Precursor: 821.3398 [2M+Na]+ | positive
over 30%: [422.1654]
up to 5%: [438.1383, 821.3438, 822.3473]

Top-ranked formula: C22H23F2N3O2
Rings/DBs: 12
Instrument: Bruker timsTOF Pro 2
Collision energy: 20 eV
CCS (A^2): 262.9
